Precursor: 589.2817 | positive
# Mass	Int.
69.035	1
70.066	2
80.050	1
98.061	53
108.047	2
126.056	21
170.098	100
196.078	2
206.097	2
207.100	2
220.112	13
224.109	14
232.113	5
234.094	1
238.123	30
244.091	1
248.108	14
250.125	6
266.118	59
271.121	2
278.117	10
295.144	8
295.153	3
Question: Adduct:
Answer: [2M+H]+
Question: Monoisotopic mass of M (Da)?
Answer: 294.1368
Question: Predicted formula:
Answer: C18H18N2O2
Question: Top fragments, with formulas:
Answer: 266.118 C17H16NO2+; 248.108 C17H14NO+; 238.123 C16H16NO+; 224.109 C15H14NO+; 220.112 C16H14N+; 170.098 C12H12N+; 126.056 C6H8NO2+; 98.061 C5H8NO+
Question: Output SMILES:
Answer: O=C1CCC(C(=O)Nc2ccccc2-c2ccccc2)CN1
Question: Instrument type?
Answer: Bruker timsTOF Pro 2
Question: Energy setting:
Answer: 60 eV
Question: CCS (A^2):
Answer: 231.7
